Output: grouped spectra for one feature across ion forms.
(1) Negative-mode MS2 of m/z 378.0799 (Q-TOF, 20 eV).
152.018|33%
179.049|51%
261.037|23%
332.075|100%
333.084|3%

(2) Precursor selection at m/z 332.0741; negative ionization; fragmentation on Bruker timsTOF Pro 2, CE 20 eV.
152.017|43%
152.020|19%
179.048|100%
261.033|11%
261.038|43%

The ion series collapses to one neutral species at 333.0817 from 378.0799 as [M+HCOO]-, 333.0814 from 332.0741 as [M-H]-.
- Composition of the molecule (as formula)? C12H19N3O4S2
- Which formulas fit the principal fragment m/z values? from the [M+HCOO]- precursor, 332.075 C12H18N3O4S2-; 261.037 C9H13N2O3S2-; 179.049 C5H11N2O3S-; 152.018 C7H6NOS-
- Canonical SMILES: CC(=O)NCc1ccc(S(=O)(=O)N(C)CC(=O)N(C)C)s1
- What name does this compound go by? N,N-dimethyl-2-[N-methyl-5-(acetamidomethyl)thiophene-2-sulfonamido]acetamide
